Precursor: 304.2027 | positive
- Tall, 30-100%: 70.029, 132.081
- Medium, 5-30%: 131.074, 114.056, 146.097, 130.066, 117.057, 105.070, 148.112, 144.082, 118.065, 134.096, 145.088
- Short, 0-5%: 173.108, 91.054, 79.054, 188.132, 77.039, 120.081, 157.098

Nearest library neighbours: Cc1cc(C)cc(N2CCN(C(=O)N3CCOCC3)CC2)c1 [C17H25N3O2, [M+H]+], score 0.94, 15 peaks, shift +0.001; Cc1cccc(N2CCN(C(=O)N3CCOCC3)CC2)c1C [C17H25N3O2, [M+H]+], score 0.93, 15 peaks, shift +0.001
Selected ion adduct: [M+H]+
What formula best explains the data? C17H25N3O2
Interpreted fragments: 132.081 C9H10N+; 131.074 C9H9N+; 70.029 C3H4NO+
Compound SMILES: Cc1ccc(N2CCN(C(=O)N3CCOCC3)CC2)c(C)c1
Instrument: Bruker timsTOF Pro 2
Energy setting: 60 eV
CCS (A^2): 172.0
